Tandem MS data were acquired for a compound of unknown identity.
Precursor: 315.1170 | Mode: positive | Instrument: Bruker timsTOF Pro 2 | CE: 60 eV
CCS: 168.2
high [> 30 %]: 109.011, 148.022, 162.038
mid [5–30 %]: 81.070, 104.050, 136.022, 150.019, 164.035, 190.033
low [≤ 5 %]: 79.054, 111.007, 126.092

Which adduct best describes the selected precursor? [M+H]+
Top-ranked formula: C17H18N2O2S
Please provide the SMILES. S1c2ccccc2N2C(=O)CCC12C(=O)N1CC2CCC1C2
